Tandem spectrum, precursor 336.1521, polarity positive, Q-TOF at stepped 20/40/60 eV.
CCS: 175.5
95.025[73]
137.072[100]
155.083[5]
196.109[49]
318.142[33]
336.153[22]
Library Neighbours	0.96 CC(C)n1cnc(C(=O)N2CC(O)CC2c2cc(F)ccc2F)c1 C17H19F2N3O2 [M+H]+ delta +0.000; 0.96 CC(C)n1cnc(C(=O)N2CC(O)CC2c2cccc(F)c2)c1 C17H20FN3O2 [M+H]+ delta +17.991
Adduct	[M+H]+
Neutral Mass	335.1445
Formula	C17H19F2N3O2
Smiles	CC(C)n1cnc(C(=O)N2CC(O)CC2c2ccc(F)c(F)c2)c1
